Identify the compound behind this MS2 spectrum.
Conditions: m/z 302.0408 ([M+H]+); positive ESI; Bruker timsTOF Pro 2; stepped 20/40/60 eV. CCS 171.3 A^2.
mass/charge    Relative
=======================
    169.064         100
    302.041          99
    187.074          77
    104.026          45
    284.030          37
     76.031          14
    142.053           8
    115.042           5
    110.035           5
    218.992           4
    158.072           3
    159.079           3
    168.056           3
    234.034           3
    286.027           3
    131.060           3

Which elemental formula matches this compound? C11H9F2N3O3S. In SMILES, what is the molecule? O=C(Nc1cc[nH]n1)c1ccc(S(=O)(=O)C(F)F)cc1.
